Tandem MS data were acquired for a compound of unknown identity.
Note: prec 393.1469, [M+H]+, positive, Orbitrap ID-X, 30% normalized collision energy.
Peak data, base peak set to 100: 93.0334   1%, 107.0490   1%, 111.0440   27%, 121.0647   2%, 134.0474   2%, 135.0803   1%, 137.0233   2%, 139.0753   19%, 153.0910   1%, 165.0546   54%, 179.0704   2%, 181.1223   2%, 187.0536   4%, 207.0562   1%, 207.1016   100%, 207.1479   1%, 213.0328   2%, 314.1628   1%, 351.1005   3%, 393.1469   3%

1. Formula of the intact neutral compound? C19H24N2O5S
2. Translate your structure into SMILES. CCCOc1ccc(C(=O)Nc2cccc(NS(C)(=O)=O)c2)cc1OCC
